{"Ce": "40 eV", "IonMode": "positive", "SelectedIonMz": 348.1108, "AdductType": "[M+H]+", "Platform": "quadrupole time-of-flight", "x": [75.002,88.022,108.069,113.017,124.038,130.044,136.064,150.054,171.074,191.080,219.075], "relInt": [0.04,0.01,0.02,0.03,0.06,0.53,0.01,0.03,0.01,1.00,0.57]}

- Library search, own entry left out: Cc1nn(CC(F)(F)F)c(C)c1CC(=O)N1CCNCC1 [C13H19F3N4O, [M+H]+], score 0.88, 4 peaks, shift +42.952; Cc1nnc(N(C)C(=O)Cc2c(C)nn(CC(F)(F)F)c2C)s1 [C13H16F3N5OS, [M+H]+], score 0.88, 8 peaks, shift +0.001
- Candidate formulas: C9H22ClN5O5S (+1.5 ppm), C13H16F3N5OS (+2.2 ppm), C18H13F4N3 (-3.0 ppm), C17H21Cl2F2N (+4.6 ppm); 80 CHNOPSFCl formulas within 10 ppm
- Identify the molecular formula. C13H16F3N5OS
- Formula, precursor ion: C13H17F3N5OS+
- Detected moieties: amide; pyrazole; trifluoromethyl
- Report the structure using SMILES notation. CCc1nnc(NC(=O)Cc2c(C)nn(CC(F)(F)F)c2C)s1
